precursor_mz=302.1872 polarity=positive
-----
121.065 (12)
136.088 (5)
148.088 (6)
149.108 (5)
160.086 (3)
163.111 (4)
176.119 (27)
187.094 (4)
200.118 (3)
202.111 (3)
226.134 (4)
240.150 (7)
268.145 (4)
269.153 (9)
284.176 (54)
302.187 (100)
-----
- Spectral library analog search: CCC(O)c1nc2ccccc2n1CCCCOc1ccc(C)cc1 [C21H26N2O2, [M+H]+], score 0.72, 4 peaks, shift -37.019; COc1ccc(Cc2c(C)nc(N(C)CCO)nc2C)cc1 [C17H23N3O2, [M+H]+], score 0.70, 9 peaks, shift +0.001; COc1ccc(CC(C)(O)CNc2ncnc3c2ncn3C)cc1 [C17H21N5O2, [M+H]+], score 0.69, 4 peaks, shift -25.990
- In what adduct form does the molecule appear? [M+H]+
- Which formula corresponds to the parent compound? C17H23N3O2
- Neutral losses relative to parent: H2O (water) to 284.176
- Elucidated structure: COc1ccc(Cc2c(C)nc(NCC(C)O)nc2C)cc1
- Instrument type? Bruker timsTOF Pro 2
- Collision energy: stepped 20/40/60 eV
- CCS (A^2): 176.5
